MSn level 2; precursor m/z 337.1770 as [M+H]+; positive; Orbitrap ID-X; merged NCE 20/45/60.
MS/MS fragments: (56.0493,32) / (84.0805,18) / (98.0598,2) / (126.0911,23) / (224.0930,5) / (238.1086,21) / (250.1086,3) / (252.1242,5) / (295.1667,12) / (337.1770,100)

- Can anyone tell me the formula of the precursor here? C18H21N6O+
- Ion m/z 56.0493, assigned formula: C3H6N+
- Anyone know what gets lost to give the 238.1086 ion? C5H9NO
- Identify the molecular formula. C18H20N6O
- What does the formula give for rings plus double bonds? 12
- Deduced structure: CC(=O)N1CCCN(c2cc(-c3ccccc3)nc3ncnn23)CC1
